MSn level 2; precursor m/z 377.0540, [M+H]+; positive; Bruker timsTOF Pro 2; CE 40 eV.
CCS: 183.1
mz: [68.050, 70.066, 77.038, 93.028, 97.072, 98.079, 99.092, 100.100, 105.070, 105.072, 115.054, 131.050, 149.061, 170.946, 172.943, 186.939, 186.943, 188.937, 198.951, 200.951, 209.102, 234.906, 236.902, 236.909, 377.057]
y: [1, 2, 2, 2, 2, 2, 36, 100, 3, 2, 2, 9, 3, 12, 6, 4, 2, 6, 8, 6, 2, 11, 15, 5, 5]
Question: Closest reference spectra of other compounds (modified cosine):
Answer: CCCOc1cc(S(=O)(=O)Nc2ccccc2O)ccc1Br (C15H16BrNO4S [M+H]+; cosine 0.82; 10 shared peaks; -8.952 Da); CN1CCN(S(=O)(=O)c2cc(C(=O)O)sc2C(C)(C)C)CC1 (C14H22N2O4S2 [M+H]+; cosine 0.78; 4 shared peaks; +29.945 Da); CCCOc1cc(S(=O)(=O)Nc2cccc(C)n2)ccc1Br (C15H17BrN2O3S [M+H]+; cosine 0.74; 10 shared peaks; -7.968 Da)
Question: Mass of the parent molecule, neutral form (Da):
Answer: 376.0456
Question: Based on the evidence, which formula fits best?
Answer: C14H21BrN2O3S
Question: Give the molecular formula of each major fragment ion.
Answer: 170.946 C6H4BrO+; 100.100 C5H12N2+; 99.092 C5H11N2+
Question: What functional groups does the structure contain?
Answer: tertiary amine, sulfonamide, benzene ring, piperazine, aryl bromide
Question: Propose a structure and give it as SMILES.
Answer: CCCOc1cc(S(=O)(=O)N2CCN(C)CC2)ccc1Br
